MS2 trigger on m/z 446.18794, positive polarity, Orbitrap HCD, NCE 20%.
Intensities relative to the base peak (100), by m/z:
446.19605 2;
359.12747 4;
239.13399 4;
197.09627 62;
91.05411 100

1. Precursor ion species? [M+H]+
2. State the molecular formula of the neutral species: C26H24FN3O3
3. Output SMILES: O=C(O)c1cnc(CN(Cc2ccc(F)cc2)Cc2ccc(OCc3ccccc3)cc2)[nH]1
